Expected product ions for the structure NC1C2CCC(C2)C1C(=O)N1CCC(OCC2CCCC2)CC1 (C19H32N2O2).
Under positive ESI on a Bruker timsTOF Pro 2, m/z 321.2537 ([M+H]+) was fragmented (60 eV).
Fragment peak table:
major	72.045 [C3H6NO+]; 77.039 [C6H5+]; 84.082 [C5H10N+]; 91.055 [C7H7+]; 93.071 [C7H9+]
moderate	67.055 [C5H7+]; 82.066 [C5H8N+]; 94.066 [C6H8N+]; 95.086 [C7H11+]; 110.097 [C7H12N+]; 121.065 [C8H9O+]; 138.092 [C8H12NO+]
CCS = 189.1
